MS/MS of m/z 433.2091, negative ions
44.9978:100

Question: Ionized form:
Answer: [M+HCOO]-
Question: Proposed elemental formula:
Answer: C20H28N4O4
Question: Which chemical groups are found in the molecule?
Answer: amide; methoxy; secondary amine; tertiary amine; carbamate; benzene ring; piperidine
Question: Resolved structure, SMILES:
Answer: COc1ccc(CNC(=O)CN2CCC(N3C(=O)OC4CNCC43)CC2)cc1
Question: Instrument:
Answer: Orbitrap ID-X
Question: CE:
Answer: NCE 15%
